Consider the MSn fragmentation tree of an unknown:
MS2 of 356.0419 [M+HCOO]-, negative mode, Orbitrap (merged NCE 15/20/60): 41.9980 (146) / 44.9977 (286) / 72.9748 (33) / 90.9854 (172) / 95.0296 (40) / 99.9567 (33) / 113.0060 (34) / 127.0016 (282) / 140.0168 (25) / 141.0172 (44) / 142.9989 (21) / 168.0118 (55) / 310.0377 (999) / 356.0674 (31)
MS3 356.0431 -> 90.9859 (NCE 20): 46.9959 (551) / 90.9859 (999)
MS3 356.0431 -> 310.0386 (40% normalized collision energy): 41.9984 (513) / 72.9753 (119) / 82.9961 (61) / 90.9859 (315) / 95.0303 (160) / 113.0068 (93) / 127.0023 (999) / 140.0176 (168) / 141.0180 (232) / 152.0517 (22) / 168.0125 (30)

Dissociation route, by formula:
C15H15FNO4S2- -(CH2O2)-> C14H13FNO2S2-
Anyone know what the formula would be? C14H14FNO2S2. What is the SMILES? O=C(CSc1ccc(F)cc1)NCC(O)c1ccsc1.
